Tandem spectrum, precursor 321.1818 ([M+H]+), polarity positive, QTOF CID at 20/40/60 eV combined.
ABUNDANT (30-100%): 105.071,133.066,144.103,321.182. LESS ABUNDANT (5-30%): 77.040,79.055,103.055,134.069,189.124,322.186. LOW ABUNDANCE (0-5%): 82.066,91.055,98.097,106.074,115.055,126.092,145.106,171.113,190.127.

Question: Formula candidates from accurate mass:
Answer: C14H25FN2O5 (-0.7 ppm), C17H24N2O4 (+2.9 ppm), C15H29FN2S2 (-3.4 ppm), C17H24F4O (-5.6 ppm), C12H22F2N6O2 (-8.5 ppm); 27 CHNOPSFCl formulas within 10 ppm
Question: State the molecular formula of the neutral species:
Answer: C17H24N2O4
Question: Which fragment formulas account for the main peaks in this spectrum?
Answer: 189.124 C8H17N2O3+, 144.103 C7H14NO2+, 133.066 C9H9O+, 105.071 C8H9+, 103.055 C8H7+, 79.055 C6H7+, 77.040 C6H5+
Question: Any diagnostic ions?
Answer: 77.040 = phenyl
Question: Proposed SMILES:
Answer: CC(C(=O)NC1CCOc2ccccc21)N1CC(O)CC1CO
